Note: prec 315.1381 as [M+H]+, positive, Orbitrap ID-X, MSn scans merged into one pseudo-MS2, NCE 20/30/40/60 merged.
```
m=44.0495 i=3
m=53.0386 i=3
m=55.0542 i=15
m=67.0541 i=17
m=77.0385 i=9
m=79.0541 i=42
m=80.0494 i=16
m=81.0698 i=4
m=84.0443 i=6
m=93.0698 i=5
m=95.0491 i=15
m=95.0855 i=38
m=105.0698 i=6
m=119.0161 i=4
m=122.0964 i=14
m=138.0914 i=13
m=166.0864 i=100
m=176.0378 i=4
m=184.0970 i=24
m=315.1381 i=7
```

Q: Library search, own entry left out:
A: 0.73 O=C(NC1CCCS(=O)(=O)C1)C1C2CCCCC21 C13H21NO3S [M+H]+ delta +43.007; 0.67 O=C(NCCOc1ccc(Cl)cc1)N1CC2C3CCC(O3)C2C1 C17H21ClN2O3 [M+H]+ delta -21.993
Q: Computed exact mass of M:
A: 314.1300
Q: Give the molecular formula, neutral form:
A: C14H22N2O4S
Q: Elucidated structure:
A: CN(C(=O)N1CC2C3CCC(O3)C2C1)C1CCS(=O)(=O)C1
